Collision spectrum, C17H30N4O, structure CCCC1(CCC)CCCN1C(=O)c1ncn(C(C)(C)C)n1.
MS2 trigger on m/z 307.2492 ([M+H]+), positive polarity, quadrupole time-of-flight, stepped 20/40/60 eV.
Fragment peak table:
[70.0405,2] C2H4N3+;[83.0860,7] C6H11+;[96.0196,40] C3H2N3O+
[97.1016,4] C7H13+;[113.0461,25];[125.0461,15] C4H5N4O+
[251.1872,100] C13H23N4O+;[307.2496,36] C17H31N4O+
